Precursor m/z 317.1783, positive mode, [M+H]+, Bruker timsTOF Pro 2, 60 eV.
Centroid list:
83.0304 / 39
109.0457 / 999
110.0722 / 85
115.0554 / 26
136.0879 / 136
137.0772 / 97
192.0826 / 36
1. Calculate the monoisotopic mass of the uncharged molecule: 316.1699
2. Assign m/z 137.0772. C9H10F+
3. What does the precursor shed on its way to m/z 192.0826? C6H11N3
4. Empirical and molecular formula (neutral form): C17H21FN4O
5. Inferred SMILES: Cc1ccc(NCCNC(=O)C(C)(C)c2ccccc2F)nn1
